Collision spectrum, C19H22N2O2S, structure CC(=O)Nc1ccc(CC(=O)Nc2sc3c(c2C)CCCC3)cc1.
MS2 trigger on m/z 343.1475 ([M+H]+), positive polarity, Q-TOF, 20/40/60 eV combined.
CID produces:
| m/z | rel. int. | ion |
|---|---|---|
| 106.0661 | 176 | C7H8N+ |
| 107.0739 | 132 | C7H9N+ |
| 134.0972 | 44 | C9H12N+ |
| 135.1050 | 200 |  |
| 148.0766 | 27 | C9H10NO+ |
| 151.0584 | 130 | C9H11S+ |
| 168.0851 | 999 | C9H14NS+ |
| 343.1484 | 185 | C19H23N2O2S+ |
Ion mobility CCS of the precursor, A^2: 183.2
